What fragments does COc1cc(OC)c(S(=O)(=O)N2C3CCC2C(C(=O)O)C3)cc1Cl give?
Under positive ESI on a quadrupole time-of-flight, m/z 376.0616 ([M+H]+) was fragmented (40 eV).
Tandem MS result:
124.0525/19, 141.0108/32, 143.0265/29, 155.9980/24, 159.0213/24, 171.0217/12, 187.0163/100, 234.9836/23
Ion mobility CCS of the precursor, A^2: 177.2
